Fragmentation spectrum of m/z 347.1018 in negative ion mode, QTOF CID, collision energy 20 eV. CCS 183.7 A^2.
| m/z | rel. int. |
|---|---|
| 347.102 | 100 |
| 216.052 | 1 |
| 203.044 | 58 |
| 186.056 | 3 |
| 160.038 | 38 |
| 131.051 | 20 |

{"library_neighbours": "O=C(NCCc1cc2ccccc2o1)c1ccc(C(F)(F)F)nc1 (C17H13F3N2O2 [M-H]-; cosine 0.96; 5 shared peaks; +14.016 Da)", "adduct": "[M-H]-", "candidate_formulas": "C18H15F3N2O2 (+1.5 ppm), C17H21N2O2PS (+8.4 ppm), C16H23F2O2PS (-9.7 ppm), C16H17FN4O2S (+9.9 ppm); 99 CHNOPSFCl formulas within 10 ppm", "formula": "C18H15F3N2O2", "precursor_ion": "C18H14F3N2O2-", "fragments": "203.044 C8H6F3N2O-, 160.038 C7H5F3N-, 131.051 C9H7O-", "smiles": "Cc1nc(C(F)(F)F)ccc1C(=O)NCCc1cc2ccccc2o1"}
